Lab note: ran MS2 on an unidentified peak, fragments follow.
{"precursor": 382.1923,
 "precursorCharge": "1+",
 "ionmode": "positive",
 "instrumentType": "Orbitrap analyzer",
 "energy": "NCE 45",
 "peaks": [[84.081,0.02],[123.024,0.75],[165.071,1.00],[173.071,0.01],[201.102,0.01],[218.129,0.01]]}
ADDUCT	[M+H]+
FORMULA	C22H24FN3O2
SMILES	O=C(CCCN1CCC(n2c(=O)[nH]c3ccccc32)CC1)c1ccc(F)cc1
NAME	Benperidol
